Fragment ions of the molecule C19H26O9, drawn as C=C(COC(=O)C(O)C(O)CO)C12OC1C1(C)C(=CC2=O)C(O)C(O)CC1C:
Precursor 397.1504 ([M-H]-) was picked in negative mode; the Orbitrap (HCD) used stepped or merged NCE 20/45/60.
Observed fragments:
m/z,RA
44.9980,0.04
59.0136,0.12
71.0136,0.06
72.9929,0.09
75.0086,0.63
117.0194,0.06
135.0299,0.30
148.0529,0.07
161.0608,0.05
163.0765,0.51
173.0607,0.05
191.0710,0.17
218.0946,0.05
261.1118,0.15
379.1372,0.06
397.1477,1.00
